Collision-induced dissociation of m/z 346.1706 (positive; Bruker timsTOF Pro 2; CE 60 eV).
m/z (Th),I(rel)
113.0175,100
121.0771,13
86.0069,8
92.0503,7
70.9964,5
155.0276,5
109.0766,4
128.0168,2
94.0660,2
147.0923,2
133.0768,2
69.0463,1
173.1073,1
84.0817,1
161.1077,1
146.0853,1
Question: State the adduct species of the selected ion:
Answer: [M+H]+
Question: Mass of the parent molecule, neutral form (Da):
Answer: 345.1623
Question: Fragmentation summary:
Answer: 155.0276 C6H7N2OS+; 121.0771 C7H9N2+; 113.0175 C4H5N2S+; 92.0503 C6H6N+; 86.0069 C3H4NS+
Question: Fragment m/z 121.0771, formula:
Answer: C7H9N2+
Question: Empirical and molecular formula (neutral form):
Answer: C17H23N5OS
Question: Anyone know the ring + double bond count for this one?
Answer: 9
Question: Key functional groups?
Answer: amide, tertiary amine, aniline nitrogen, pyridine, pyrrolidine, thiazole
Question: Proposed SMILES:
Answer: CC(=O)Nc1nc(CN2CCC(CNc3cccc(C)n3)C2)cs1
